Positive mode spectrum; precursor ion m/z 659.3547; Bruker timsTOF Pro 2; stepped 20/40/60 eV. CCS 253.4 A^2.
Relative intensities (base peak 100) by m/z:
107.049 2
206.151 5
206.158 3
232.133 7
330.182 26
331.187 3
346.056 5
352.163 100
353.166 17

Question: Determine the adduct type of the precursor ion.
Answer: [2M+H]+
Question: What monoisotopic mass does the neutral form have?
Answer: 329.1739
Question: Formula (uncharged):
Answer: C18H23N3O3
Question: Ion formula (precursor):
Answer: C36H47N6O6+
Question: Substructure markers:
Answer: 107.049 = hydroxybenzyl
Question: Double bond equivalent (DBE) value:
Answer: 9
Question: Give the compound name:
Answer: 4-[2-(4-hydroxyphenyl)ethyl]-N-(3-methyl-1,2-oxazol-5-yl)piperidine-1-carboxamide
Question: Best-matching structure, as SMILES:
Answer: c1(CCC2CCN(C(=O)Nc3cc(C)no3)CC2)ccc(O)cc1
